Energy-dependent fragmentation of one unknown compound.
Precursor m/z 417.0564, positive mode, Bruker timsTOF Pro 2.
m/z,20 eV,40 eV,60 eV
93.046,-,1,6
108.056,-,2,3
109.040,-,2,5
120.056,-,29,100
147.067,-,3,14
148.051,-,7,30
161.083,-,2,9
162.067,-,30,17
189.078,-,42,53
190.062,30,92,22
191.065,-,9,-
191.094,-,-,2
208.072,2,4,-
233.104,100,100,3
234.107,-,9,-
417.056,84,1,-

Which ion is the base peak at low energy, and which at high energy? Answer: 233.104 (C11H13N4O2+) and 120.056 (C6H6N3+), respectively.
{"adduct": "[M+H]+", "fragments": "233.104 C11H13N4O2+, 190.062 C9H8N3O2+, 189.078 C9H9N4O+, 162.067 C8H8N3O+, 148.051 C7H6N3O+, 147.067 C7H7N4+, 120.056 C6H6N3+", "formula": "C18H17BrN4O3", "smiles": "c1(C)oc(-c2cnn(C)c2)nc1C(=O)N1CCOc2ccc(Br)cc2C1", "name": "7-bromo-4-[5-methyl-2-(1-methyl-1H-pyrazol-4-yl)-1,3-oxazole-4-carbonyl]-2,3,4,5-tetrahydro-1,4-benzoxazepine"}
